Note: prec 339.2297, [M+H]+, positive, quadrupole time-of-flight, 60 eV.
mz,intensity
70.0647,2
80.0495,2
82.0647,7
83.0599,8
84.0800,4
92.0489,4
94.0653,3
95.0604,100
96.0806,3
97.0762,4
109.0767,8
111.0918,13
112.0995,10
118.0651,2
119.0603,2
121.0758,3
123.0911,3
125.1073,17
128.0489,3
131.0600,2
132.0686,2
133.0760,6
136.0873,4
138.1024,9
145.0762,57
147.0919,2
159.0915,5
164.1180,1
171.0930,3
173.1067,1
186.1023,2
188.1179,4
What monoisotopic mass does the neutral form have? 338.2219. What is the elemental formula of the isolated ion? C19H27N6+. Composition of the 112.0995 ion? C6H12N2+. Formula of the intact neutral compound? C19H26N6. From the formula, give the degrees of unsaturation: 10. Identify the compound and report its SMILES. Cn1ccnc1CN1CCCN(Cc2nc3ccccc3n2C)CC1.
